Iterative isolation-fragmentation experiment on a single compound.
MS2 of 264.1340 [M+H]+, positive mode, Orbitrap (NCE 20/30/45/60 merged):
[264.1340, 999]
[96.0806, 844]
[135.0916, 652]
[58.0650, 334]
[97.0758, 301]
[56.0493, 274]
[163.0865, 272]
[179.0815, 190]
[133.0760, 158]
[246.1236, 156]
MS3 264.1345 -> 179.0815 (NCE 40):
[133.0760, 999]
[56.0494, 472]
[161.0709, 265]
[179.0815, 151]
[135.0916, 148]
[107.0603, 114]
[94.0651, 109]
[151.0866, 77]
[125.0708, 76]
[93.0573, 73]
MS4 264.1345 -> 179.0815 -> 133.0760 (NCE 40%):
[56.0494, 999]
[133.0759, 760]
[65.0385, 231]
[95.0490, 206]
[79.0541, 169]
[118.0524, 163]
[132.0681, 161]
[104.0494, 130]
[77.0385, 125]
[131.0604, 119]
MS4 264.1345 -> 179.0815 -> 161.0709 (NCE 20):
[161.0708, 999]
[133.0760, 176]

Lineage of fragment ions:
C13H18N3O3+ -(C4H7NO)-> C9H11N2O2+ -(CH2O2)-> C8H9N2+
C13H18N3O3+ -(C4H7NO)-> C9H11N2O2+ -(H2O)-> C9H9N2O+
Question: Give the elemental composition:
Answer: C13H17N3O3
Question: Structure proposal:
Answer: Cc1c(C2C(C(=O)O)CC(=O)N2C2CC2)cnn1C
